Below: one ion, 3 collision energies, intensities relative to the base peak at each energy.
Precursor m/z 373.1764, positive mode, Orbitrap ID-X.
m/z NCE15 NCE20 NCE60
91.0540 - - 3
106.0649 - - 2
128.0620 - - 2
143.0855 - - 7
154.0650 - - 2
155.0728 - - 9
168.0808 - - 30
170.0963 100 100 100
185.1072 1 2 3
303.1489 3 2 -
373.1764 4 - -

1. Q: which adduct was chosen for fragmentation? [M+H]+
2. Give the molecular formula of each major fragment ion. 170.0963 C12H12N+, 168.0808 C12H10N+
3. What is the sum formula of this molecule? C21H20N6O
4. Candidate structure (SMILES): O=C(NC1CCCc2c1[nH]c1ccccc21)C(c1ccccc1)n1cnnn1
5. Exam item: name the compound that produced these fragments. (2S)-2-phenyl-N-(2,3,4,9-tetrahydro-1H-carbazol-1-yl)-2-(1H-tetrazol-1-yl)acetamide
